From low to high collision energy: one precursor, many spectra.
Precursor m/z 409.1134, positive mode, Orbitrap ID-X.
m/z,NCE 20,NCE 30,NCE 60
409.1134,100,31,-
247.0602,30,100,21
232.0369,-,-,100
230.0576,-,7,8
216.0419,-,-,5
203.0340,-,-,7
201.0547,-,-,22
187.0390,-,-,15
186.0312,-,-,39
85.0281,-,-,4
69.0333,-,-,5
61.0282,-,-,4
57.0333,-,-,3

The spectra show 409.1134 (C19H21O10+) as the strongest signal at low energy, with 232.0369 (C12H8O5+) taking its place at high energy.
ADDUCT	[M+H]+
FRAGMENTS	247.0602 C13H11O5+, 232.0369 C12H8O5+, 201.0547 C12H9O3+, 187.0390 C11H7O3+, 186.0312 C11H6O3+
FORMULA	C19H20O10
SMILES	COc1c2ccoc2cc2oc(COC3OC(CO)C(O)C(O)C3O)cc(=O)c12
NAME	Khelloside
